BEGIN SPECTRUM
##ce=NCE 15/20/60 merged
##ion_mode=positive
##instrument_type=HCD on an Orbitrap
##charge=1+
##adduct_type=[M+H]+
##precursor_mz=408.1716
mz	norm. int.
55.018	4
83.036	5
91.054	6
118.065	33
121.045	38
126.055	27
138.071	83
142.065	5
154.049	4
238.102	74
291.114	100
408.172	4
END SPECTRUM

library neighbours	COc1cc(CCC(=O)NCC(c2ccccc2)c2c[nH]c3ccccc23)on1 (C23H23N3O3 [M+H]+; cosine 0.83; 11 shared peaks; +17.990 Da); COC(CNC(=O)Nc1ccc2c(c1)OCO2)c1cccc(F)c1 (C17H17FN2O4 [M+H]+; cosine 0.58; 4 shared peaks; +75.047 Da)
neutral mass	407.1645
formula	C23H22FN3O3
fragments	291.114 C15H16FN2O3+; 238.102 C16H13FN+; 138.071 C8H9FN+; 126.055 C6H8NO2+; 121.045 C8H6F+; 118.065 C8H8N+; 91.054 C7H7+; 83.036 C4H5NO+
diagnostic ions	91.054 = benzyl/tropylium
groups	amide; methoxy; benzene ring; indole; aryl fluoride
smiles	COc1cc(CCC(=O)NCC(c2ccc(F)cc2)c2c[nH]c3ccccc23)on1
name	N-[2-(4-fluorophenyl)-2-(1H-indol-3-yl)ethyl]-3-(3-methoxy-1,2-oxazol-5-yl)propanamide
